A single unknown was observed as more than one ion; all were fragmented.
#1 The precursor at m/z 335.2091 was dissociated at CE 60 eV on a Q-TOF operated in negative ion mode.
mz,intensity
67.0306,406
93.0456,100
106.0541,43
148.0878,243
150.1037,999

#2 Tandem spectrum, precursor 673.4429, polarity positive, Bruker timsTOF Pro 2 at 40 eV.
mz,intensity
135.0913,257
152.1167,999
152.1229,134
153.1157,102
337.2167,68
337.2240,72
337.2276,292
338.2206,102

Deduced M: 336.2164 from 335.2091 as [M-H]-; 336.2178 from 673.4429 as [2M+H]+.
formula	C17H28N4O3
fragments	from the [M-H]- precursor, 150.1037 C8H12N3-; 148.0878 C8H10N3-; 106.0541 C6H6N2-; 93.0456 C5H5N2-; 67.0306 C3H3N2-
smiles	COCC1(CNC(=O)N2CCCCC2c2cc[nH]n2)CCOCC1
name	N-{[4-(methoxymethyl)oxan-4-yl]methyl}-2-(1H-pyrazol-3-yl)piperidine-1-carboxamide
